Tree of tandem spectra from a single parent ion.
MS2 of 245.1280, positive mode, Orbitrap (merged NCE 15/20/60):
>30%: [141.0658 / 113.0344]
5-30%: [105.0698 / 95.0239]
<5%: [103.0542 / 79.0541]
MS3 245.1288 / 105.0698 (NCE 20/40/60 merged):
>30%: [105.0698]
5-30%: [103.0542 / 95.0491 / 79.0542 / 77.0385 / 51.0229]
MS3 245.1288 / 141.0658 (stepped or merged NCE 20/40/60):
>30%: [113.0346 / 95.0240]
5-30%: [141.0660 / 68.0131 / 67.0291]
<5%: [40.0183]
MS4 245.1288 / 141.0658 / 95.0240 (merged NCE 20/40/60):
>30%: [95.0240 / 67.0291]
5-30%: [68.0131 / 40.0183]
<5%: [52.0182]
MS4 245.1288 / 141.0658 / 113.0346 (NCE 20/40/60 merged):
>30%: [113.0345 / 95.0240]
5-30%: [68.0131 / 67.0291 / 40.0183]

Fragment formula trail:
C14H17N2O2+, minus C6H8N2O2 gives C8H9+
C14H17N2O2+, minus C8H8 gives C6H9N2O2+, minus C2H6O gives C4H3N2O+
C14H17N2O2+, minus C8H8 gives C6H9N2O2+, minus C2H4 gives C4H5N2O2+
1. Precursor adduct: [M+H]+
2. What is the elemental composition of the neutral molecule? C14H16N2O2
3. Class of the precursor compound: Organoheterocyclic compounds > Azoles > Imidazoles
4. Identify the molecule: Etomidate
5. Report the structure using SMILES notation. O=C(OCC)c1cncn1C(C)c1ccccc1
